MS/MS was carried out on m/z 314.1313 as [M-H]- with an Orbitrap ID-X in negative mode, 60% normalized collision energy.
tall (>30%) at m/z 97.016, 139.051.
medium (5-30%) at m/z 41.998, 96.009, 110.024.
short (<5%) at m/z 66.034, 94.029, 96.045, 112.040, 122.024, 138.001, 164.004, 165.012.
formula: C14H19F2N3O3
smiles: O=C1NC(=O)C2CN(C(=O)NCC3CCCCC3(F)F)CC12
name: (3aR,6aS)-N-[(2,2-difluorocyclohexyl)methyl]-4,6-dioxo-octahydropyrrolo[3,4-c]pyrrole-2-carboxamide
